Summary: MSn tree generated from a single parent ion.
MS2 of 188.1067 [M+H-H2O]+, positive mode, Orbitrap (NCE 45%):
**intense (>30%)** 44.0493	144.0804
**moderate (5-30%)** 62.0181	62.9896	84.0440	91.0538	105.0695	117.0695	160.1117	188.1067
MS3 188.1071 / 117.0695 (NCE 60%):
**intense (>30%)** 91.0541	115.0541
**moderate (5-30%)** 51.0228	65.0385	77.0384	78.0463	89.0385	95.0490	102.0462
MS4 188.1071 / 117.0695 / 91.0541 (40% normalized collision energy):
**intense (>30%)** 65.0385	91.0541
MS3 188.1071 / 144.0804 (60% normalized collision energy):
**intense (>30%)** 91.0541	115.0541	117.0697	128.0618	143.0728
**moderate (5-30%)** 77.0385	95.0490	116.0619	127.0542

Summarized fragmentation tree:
C12H14NO+, minus C3H5NO gives C9H9+, minus C2H2 gives C7H7+
C12H14NO+, minus C2H4O gives C10H10N+
FORMULA: C12H15NO2
SMILES: O=C(O)C1CNCC(c2ccccc2)C1
NAME: 5-phenylpiperidine-3-carboxylic acid
